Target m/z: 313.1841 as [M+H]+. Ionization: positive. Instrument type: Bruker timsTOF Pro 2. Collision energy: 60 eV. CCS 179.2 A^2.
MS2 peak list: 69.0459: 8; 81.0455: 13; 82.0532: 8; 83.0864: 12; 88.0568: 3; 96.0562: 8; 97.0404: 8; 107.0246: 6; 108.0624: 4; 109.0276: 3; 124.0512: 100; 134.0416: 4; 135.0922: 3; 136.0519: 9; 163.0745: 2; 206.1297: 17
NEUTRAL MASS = 312.1762
PRECURSOR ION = C15H23F2N4O+
FRAGMENTS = 206.1297 C11H16N3O+; 136.0519 C6H6N3O+; 124.0512 C5H6N3O+; 107.0246 C5H3N2O+; 97.0404 C4H5N2O+; 83.0864 C6H11+; 82.0532 C4H6N2+; 69.0459 C3H5N2+
FORMULA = C15H22F2N4O
RDBE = 6
GROUPS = urea, pyrrolidine, pyrazole
SMILES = Cn1cc(NC(=O)N2CCC(F)(F)C2)c(C2CCCCC2)n1
NAME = N-(3-cyclohexyl-1-methyl-1H-pyrazol-4-yl)-3,3-difluoropyrrolidine-1-carboxamide
